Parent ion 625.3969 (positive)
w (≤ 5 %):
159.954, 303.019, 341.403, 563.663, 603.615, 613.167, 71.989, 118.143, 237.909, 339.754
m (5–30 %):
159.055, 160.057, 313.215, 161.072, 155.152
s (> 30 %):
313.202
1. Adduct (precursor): [2M+H]+
2. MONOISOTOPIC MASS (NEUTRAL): 312.1950
3. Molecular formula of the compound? C18H24N4O
4. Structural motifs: amide; secondary amine; pyridine; piperidine; pyrrolidine; pyrazole
5. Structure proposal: O=C(Cc1cnn2ccccc12)N1CCCC(C2CCCN2)C1
6. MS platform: Bruker timsTOF Pro 2
7. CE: stepped 20/40/60 eV
8. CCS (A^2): 252.2
